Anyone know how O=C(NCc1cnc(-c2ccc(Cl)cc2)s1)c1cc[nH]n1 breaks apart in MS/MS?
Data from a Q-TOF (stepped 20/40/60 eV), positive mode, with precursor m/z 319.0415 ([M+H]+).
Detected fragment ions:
Ion m/z | I(rel) | assignment
---: | ---: | ---:
70.996 | 7 | 
95.024 | 22 | C4H3N2O+
111.001 | 3 | C4H3N2S+
124.051 | 3 | C5H6N3O+
138.011 | 13 | 
154.972 | 20 | 
164.027 | 6 | 
174.038 | 3 | C10H8NS+
195.999 | 24 | C9H7ClNS+
207.999 | 100 | C10H7ClNS+
225.025 | 3 | C10H10ClN2S+
251.004 | 4 | C11H8ClN2OS+
319.042 | 85 | C14H12ClN4OS+
